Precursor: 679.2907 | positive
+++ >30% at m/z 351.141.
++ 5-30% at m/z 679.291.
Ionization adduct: [2M+Na]+
Exact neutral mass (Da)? 328.1511
What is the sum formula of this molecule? C15H19F3N4O
MS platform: Bruker timsTOF Pro 2
Which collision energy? 20 eV
Collision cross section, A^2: 257.8
